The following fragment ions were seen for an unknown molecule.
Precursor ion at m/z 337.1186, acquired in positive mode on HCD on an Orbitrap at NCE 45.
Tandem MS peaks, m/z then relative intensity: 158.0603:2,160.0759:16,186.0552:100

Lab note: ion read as [M+H]+, so M = 337.1186 - 1.0073 = 336.1113 Da.
Even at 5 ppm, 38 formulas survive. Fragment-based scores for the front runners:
C19H16N2O4 +0.9 ppm, 100%
C12H16N8O2S -1.1 ppm, 100%
C9H14F2N8O4 +2.1 ppm, 100%
C16H17FN2O5 -2.5 ppm, 100%
C14H17ClN6O2 +3.5 ppm, 100%
Coverage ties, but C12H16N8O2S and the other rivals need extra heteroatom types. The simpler C19H16N2O4 is right (+0.9 ppm; RDBE 13).
Formulas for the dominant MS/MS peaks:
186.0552 C11H8NO2+, loss of C8H9NO2
160.0759 C10H10NO+, loss of C9H7NO3
Bond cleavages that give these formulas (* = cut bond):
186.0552 *C(=O)c1cn(C)c(=O)c2ccccc12
160.0759 *c1cn(C)c(=O)c2ccccc12
The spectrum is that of CeMMEC1, C19H16N2O4, SMILES C1COc2ccc(NC(=O)c3cn(C)c(=O)c4ccccc34)cc2O1.
